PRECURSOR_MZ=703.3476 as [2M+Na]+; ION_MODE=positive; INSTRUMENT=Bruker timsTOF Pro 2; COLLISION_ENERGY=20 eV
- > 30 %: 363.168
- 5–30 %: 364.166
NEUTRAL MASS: 340.1787
FORMULA: C20H24N2O3
FRAGMENTS: 363.168 C20H24N2NaO3+
RDBE: 10
